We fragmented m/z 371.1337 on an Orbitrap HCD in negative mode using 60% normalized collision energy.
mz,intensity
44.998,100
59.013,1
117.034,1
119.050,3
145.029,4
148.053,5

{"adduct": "[M+HCOO]-", "formula": "C16H22O7", "smiles": "C=CCc1ccc(OC2OC(CO)C(O)C(O)C2O)c(OC)c1", "name": "Eugenyl glucoside", "reported_from": "Sedum sarmentosum, Salvia officinalis, Helichrysum arenarium, among others"}
